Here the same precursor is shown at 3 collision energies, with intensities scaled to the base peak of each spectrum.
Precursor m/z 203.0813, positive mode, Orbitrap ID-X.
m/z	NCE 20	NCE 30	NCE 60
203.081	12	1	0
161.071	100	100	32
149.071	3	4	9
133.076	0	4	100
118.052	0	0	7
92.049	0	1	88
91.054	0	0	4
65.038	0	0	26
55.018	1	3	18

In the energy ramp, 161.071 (C9H9N2O+) starts as the base peak and 133.076 (C8H9N2+) ends as it.
Adduct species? [M+H-H2O]+. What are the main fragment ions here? 161.071 C9H9N2O+, 133.076 C8H9N2+, 55.018 C3H3O+. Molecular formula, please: C11H12N2O3. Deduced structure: Cn1c(=O)n(CCC(=O)O)c2ccccc21.
